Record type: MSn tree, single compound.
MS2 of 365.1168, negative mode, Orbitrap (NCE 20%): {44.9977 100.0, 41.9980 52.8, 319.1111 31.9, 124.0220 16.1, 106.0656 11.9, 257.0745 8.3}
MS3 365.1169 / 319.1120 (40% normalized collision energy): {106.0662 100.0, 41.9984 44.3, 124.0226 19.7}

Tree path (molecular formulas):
C17H21N2O5S-, minus CH2O2 gives C16H19N2O3S-
adduct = [M+HCOO]-
formula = C16H20N2O3S
smiles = s1cccc1C(CNC(=O)Nc1ccccc1C)OCCO
